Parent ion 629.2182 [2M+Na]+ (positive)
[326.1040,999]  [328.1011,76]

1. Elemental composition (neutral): C13H21NO5S
2. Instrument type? Bruker timsTOF Pro 2
3. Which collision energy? 20 eV
4. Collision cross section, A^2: 233.1
